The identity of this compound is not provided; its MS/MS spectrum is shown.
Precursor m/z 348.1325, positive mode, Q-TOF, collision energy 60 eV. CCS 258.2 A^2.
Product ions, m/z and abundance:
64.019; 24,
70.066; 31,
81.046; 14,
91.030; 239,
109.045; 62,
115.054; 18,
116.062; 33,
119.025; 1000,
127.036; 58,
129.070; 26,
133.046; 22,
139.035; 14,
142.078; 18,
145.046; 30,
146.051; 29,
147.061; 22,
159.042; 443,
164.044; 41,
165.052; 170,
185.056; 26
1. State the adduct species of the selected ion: [M+H]+
2. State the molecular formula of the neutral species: C18H16F3N3O
3. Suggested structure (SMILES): N#Cc1cc(C(=O)N2CCCC(c3cccc(C(F)(F)F)c3)C2)c[nH]1
